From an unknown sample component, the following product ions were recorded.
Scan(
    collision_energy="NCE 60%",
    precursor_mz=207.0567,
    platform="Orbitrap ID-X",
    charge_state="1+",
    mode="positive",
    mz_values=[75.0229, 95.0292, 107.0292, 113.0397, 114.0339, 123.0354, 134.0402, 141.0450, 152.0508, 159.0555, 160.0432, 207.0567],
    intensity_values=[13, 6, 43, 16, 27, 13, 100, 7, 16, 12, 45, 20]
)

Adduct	[M+H]+
Formula	C10H7FN2O2
Rdbe	8
Groups	carboxylic acid; benzene ring; pyrazole; aryl fluoride
Smiles	O=C(O)c1ccn(-c2ccccc2F)n1
